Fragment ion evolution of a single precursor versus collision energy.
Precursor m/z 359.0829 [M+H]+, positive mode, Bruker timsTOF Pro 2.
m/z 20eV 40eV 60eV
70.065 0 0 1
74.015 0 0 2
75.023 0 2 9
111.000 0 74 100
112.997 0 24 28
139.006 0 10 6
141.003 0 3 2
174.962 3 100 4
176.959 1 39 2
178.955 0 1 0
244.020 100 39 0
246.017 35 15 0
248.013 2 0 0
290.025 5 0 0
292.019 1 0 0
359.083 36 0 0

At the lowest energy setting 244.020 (C10H11ClNO2S+) is the base peak; at the highest, 111.000 (C6H4Cl+) is.
Interpreted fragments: 244.020 C10H11ClNO2S+; 174.962 C6H4ClO2S+; 111.000 C6H4Cl+. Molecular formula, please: C15H19ClN2O4S. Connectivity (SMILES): O=C(C1CCCN1S(=O)(=O)c1ccc(Cl)cc1)N1CCOCC1.
